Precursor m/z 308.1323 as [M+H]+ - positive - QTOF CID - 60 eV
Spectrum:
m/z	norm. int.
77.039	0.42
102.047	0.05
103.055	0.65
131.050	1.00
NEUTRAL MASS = 307.1242
FRAGMENTS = 131.050 C9H7O+, 103.055 C8H7+, 102.047 C8H6+, 77.039 C6H5+
DIAGNOSTIC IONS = 77.039 = phenyl
FORMULA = C16H21NO3S
GROUPS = tertiary amine, benzene ring, furan
SMILES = CC1(C)CCN(Cc2coc3ccccc23)CCS1(=O)=O
